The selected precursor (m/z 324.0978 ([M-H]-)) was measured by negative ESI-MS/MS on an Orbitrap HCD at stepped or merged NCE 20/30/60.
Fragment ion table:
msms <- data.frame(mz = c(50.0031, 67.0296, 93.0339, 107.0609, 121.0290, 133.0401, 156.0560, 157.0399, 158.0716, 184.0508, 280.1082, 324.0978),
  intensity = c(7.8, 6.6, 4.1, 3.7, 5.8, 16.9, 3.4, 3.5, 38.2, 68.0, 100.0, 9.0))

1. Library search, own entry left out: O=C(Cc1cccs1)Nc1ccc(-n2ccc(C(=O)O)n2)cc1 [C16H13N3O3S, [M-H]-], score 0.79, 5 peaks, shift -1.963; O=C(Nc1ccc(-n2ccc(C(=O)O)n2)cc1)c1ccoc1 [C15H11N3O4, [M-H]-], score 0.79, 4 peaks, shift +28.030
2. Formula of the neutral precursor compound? C17H15N3O4
3. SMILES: Cc1ccc(CC(=O)Nc2cccc(-n3ccc(C(=O)O)n3)c2)o1
